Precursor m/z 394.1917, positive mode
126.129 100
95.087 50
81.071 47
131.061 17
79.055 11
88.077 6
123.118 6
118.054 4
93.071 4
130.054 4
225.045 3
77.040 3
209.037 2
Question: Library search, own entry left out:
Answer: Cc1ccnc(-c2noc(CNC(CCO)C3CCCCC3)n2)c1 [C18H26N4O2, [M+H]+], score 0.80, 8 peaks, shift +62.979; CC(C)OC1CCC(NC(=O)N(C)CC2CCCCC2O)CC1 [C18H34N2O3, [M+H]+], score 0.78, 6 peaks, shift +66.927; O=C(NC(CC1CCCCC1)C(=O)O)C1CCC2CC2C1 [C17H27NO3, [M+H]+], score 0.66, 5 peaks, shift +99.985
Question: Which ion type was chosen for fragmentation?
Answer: [M+H]+
Question: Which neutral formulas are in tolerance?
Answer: C18H27N5O3S (+2.4 ppm), C17H32Cl2F3NO (+7.9 ppm), C15H29Cl2N7O (+8.5 ppm); 79 CHNOPSFCl formulas within 10 ppm
Question: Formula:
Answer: C18H27N5O3S
Question: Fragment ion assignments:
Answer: 126.129 C8H16N+; 95.087 C7H11+; 81.071 C6H9+
Question: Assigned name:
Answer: 3-cyclohexyl-3-({[1-(4-methanesulfonylphenyl)-1H-1,2,3,4-tetrazol-5-yl]methyl}amino)propan-1-ol
Question: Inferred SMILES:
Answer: O=S(C)(=O)c1ccc(-n2nnnc2CNC(CCO)C2CCCCC2)cc1
Question: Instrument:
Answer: Bruker timsTOF Pro 2
Question: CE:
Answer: 60 eV
Question: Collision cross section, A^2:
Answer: 203.6
